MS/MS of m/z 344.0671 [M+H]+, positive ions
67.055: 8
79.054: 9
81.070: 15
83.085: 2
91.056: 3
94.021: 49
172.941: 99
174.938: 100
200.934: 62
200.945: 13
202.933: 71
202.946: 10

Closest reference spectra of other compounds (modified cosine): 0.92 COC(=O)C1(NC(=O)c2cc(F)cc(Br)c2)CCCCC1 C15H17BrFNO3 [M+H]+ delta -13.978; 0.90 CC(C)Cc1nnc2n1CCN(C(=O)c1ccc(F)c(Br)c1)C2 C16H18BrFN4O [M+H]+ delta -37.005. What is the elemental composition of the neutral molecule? C15H19BrFNO2. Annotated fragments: 172.941 C6H3BrF+; 81.070 C6H9+; 79.054 C6H7+; 67.055 C5H7+. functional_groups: amide, benzene ring, aryl fluoride, aryl bromide. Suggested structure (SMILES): CC1CC(CCNC(=O)c2cc(F)ccc2Br)CCO1. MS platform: Bruker timsTOF Pro 2. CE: 60 eV. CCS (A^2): 167.1.
